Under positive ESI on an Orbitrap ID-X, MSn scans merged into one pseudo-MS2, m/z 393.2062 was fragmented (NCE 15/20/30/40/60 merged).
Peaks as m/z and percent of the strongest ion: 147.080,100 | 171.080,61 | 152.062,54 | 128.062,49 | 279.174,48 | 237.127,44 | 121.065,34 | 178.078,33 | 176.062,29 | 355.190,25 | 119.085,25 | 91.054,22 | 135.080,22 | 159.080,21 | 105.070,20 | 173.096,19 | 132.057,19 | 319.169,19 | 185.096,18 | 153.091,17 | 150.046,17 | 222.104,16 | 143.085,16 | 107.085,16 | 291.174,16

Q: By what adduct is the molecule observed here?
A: [M+H]+
Q: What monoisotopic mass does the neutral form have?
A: 392.1999
Q: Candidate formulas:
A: C16H22F2N10 (-2.0 ppm), C22H29FO5 (-2.5 ppm), C13H31F3N6S2 (-3.7 ppm), C20H37ClOS2 (+3.8 ppm), C23H33FS2 (-4.7 ppm); 42 CHNOPSFCl formulas within 5 ppm
Q: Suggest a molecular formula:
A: C22H29FO5
Q: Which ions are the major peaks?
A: 171.080 C12H11O+; 152.062 C12H8+; 147.080 C10H11O+
Q: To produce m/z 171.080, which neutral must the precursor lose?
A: C10H19FO4
Q: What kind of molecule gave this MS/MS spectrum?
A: Lipids and lipid-like molecules > Steroids and steroid derivatives > Hydroxysteroids
Q: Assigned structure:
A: CC1CC2C3CCC4=CC(=O)C=CC4(C)C3(F)C(O)CC2(C)C1(O)C(=O)CO
